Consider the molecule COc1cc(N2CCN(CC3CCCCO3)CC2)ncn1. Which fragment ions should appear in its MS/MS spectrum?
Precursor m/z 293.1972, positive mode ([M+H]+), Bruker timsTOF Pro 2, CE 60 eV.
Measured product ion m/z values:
79.0546	50
80.0499	32
81.0703	46
82.0651	40
94.0290	85
96.0448	125
109.0401	44
109.0768	397
111.0559	999
136.0511	35
137.0717	271
138.0681	77
150.0670	40
152.0824	170
164.0825	68
178.0982	99
CCS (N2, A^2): 174.5
